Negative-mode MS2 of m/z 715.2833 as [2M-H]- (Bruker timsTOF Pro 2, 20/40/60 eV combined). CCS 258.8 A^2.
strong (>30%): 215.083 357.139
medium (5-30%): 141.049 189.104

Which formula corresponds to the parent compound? C18H22N4O2S
Double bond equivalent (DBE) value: 10
Give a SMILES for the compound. CCCc1cnc(NC(=O)NC(CO)Cc2c[nH]c3ccccc23)s1
